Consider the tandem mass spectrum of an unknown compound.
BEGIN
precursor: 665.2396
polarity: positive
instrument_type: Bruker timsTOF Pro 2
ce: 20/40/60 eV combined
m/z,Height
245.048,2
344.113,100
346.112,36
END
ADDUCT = [2M+Na]+
FORMULA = C16H20ClN3O2
SMILES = O=C(NC1(C(=O)NCC2CC2)CCCC1)c1ccc(Cl)cn1
